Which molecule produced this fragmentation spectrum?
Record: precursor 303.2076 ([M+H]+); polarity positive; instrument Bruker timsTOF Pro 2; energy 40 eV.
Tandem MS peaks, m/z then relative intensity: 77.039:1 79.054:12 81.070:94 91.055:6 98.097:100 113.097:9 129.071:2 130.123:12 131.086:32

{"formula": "C18H26N2O2", "smiles": "COC1CCCCC1NC(=O)NC1Cc2ccccc2C1C"}
